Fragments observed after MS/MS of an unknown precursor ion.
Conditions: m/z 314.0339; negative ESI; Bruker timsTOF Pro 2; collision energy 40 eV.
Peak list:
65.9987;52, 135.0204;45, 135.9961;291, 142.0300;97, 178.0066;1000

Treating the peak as [M-H]- leaves a neutral of 314.0339 + 1.0073 = 315.0412 Da.
Accurate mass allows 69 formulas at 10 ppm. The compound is C15H10ClN3O3 (+0.3 ppm, 12 rings plus double bonds).
Annotated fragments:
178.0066 C9H5ClNO-, loss of C6H4N2O2
142.0300 C9H4NO-, loss of C6H5ClN2O2
135.0204 C6H3N2O2-, loss of C9H6ClNO
65.9987 C3NO-, loss of C12H9ClN2O2
Parts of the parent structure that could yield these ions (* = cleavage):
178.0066 *c1cc(-c2cccc(Cl)c2)on1
142.0300 *c1cccc(-c2cc(*)no2)c1
135.0204 *C(=O)Nc1cnccc1O
65.9987 *c1cc(*)on1
So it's O=C(Nc1cnccc1O)c1cc(-c2cccc(Cl)c2)on1, which fits C15H10ClN3O3.
